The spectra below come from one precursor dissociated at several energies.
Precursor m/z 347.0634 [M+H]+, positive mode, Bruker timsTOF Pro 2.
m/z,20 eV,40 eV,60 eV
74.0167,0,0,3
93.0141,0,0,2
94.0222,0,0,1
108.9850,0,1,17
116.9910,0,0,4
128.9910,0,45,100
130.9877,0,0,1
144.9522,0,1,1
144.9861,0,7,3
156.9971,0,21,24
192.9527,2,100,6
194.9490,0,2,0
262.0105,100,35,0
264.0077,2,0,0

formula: C14H16ClFN2O3S
smiles: O=C(NC1CC1)C1CCCN1S(=O)(=O)c1cc(Cl)ccc1F
